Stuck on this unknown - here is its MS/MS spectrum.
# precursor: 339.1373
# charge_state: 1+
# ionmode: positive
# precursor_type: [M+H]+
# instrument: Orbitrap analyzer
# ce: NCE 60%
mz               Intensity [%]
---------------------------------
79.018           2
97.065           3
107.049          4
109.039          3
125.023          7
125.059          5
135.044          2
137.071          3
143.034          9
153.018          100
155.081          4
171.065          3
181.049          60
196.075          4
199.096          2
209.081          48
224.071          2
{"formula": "C16H22N2O4S", "smiles": "c1(OCC)c(OCC)cc(C(=O)NC2=NCCS2)cc1OCC"}
